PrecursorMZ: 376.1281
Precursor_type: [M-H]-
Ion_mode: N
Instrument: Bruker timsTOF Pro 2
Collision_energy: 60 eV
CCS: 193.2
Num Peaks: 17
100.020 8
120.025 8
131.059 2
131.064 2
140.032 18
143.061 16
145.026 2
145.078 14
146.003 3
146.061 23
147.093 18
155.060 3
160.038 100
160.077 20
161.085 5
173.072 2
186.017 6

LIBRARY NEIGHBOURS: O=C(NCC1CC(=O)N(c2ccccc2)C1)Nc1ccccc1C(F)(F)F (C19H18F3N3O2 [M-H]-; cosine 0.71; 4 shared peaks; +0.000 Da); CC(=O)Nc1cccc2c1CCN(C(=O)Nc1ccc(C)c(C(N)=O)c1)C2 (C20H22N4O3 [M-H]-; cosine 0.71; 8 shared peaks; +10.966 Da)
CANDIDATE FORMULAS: C19H18F3N3O2 (+0.7 ppm), C25H16FN3 (+6.8 ppm), C17H17F6N3 (+7.2 ppm), C17H26F2NO2PS (-9.6 ppm); 101 CHNOPSFCl formulas within 10 ppm
FORMULA: C19H18F3N3O2
RDBE: 11
SMILES: CC(=O)Nc1cccc2c1CCN(C(=O)Nc1ccc(C(F)(F)F)cc1)C2
